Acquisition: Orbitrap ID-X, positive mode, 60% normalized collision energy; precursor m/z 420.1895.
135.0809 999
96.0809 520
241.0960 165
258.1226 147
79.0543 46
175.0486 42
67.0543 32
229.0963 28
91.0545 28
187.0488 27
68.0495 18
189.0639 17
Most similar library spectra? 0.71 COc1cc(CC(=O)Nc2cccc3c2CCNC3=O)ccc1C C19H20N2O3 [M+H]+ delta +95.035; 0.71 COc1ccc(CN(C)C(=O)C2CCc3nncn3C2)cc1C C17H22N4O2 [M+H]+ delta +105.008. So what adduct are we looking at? [M+H]+. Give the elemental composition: C22H24F3N3O2. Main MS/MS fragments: 135.0809 C9H11O+; 96.0809 C6H10N+; 79.0543 C6H7+. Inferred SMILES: COc1ccc(CC(=O)N2CCC3CN(c4ccc(C(F)(F)F)cn4)CC32)cc1C.
